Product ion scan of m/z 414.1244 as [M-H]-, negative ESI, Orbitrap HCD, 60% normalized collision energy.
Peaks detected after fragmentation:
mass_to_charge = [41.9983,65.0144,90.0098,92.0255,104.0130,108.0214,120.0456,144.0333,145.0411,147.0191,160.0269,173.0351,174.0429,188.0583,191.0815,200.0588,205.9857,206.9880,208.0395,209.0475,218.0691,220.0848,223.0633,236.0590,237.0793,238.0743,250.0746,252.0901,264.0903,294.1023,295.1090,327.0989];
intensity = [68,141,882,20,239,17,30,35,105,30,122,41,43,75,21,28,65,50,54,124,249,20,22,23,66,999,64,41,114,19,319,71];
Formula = C19H21N5O4S
Groups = amide; aniline nitrogen; nitrile; benzene ring; morpholine; pyrazole
Smiles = N#Cc1c(N2CCOCC2)n[nH]c1NC(=O)c1ccc(S(=O)(=O)CC2CC2)cc1
